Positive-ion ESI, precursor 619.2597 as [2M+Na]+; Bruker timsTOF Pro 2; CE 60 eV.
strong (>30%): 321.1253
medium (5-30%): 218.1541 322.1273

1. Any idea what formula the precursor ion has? C28H44N4NaO6S2+
2. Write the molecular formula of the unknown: C14H22N2O3S
3. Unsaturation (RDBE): 5
4. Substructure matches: tertiary amine; sulfonamide; benzene ring; pyrrolidine
5. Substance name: 1-[2-(3,5-dimethylphenoxy)ethyl]pyrrolidine-3-sulfonamide
6. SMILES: Cc1cc(C)cc(OCCN2CCC(S(N)(=O)=O)C2)c1
